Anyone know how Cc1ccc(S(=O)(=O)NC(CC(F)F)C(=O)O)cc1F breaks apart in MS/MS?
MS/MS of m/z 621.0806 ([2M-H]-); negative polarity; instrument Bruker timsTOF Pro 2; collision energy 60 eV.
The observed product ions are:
173.0078 (999), 109.0460 (202), 188.0188 (55)
CCS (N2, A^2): 216.9
